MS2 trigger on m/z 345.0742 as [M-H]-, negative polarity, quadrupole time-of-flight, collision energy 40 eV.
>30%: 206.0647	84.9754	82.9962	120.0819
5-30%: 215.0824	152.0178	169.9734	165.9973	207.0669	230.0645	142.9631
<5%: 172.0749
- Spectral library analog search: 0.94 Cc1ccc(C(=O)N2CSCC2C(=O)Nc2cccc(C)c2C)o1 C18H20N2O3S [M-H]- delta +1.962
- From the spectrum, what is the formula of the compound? C17H18N2O2S2
- Give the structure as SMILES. Cc1ccc(NC(=O)C2CSCN2C(=O)c2cccs2)c(C)c1
